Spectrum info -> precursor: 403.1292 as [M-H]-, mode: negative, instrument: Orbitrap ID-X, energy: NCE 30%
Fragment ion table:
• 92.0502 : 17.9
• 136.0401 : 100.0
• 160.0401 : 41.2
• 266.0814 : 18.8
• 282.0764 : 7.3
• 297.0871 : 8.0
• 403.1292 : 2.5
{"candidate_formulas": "C23H20N2O5 (-1.8 ppm), C13H22Cl2N10O (+2.4 ppm), C17H26Cl2N4O3 (-4.3 ppm), C20H21FN2O6 (-4.7 ppm); 83 CHNOPSFCl formulas within 5 ppm", "formula": "C23H20N2O5", "fragments": "266.0814 C16H12NO3-; 160.0401 C9H6NO2-; 136.0401 C7H6NO2-", "class": "Amino acids, peptides, and analogues", "smiles": "O=C(O)c1ccc(NC(=O)C(Cc2ccc(O)cc2)NC(=O)c2ccccc2)cc1", "name": "bentiromide"}
